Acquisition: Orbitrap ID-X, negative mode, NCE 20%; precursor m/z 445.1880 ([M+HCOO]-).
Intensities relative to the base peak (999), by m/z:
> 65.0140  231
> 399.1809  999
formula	C24H24N4O2
fragments	399.1809 C24H23N4O2-, 65.0140 C3HN2-
name	SHIN1
smiles	Cc1[nH]nc2c1C(c1cc(CO)cc(-c3ccccc3)c1)(C(C)C)C(C#N)=C(N)O2
